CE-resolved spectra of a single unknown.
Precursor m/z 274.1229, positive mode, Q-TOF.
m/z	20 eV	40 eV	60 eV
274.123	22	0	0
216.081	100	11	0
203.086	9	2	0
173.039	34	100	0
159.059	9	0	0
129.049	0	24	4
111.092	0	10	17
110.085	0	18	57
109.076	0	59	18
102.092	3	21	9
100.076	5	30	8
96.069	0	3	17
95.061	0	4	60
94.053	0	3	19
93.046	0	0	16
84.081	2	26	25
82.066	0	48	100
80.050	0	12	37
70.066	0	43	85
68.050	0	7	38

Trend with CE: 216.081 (C8H14N3O2S+) dominant early, 82.066 (C5H8N+) dominant late.
Adduct	[M+H]+
Fragments	216.081 C8H14N3O2S+; 173.039 C6H9N2O2S+; 129.049 C5H9N2S+; 111.092 C6H11N2+; 110.085 C6H10N2+; 109.076 C6H9N2+; 102.092 C5H12NO+; 100.076 C5H10NO+
Formula	C11H19N3O3S
Smiles	C1CC1N(CCO)S(=O)(=O)c1c[nH]c(C(C)C)n1
